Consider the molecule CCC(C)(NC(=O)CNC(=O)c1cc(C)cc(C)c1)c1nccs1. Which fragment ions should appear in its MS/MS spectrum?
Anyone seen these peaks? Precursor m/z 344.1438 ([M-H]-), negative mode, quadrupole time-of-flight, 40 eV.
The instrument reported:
mass=83.9918;height=100 (C3H2NS-)|mass=144.0804;height=6 (C10H10N-)|mass=188.0706;height=9 (C11H10NO2-)|mass=259.1482;height=3
